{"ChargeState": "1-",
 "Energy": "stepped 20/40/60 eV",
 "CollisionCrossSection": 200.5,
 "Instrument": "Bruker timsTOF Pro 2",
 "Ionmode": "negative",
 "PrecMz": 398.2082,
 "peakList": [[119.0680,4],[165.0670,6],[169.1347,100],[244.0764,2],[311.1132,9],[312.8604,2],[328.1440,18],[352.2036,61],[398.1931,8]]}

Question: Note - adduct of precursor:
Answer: [M+HCOO]-
Question: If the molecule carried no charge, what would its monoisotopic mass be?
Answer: 353.2103
Question: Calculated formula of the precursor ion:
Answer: C22H28N3O4-
Question: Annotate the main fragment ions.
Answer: 352.2036 C21H26N3O2-, 169.1347 C9H17N2O-, 165.0670 C8H9N2O2-
Question: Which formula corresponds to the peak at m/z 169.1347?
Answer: C9H17N2O-
Question: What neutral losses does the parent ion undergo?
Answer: CH2O2 (formic acid from the adduct) to 352.2036
Question: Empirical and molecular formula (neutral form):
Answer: C21H27N3O2
Question: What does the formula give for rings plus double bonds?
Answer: 10
Question: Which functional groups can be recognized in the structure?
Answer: amide; benzene ring; pyridine; piperidine
Question: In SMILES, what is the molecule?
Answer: CC(C)NC(=O)C1CCCN(C(=O)CCc2ccc3ccccc3n2)C1
Question: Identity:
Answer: (3R)-N-(propan-2-yl)-1-[3-(quinolin-2-yl)propanoyl]piperidine-3-carboxamide
